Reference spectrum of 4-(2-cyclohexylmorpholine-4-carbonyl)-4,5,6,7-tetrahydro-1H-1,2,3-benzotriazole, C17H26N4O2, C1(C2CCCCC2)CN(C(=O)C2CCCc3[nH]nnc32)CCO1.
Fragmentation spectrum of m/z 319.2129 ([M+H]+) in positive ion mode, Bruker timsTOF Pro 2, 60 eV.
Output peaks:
67.055 (11, C5H7+), 74.060 (6, C3H8NO+), 77.039 (25, C6H5+), 79.055 (9, C6H7+), 81.034 (10, C5H5O+), 81.070 (8, C6H9+), 83.086 (7, C6H11+), 93.058 (10, C6H7N+), 94.066 (100, C6H8N+), 96.081 (6, C6H10N+), 122.061 (28, C7H8NO+), 122.073 (19, C6H8N3+)
Collision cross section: 184.4
